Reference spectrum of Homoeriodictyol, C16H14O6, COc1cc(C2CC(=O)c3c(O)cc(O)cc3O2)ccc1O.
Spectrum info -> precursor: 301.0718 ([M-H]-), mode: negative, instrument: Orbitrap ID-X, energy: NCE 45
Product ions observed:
strong (>30%): 107.0136 134.0371 136.0163 149.0605 151.0034 164.0113
medium (5-30%): 65.0030 83.0136
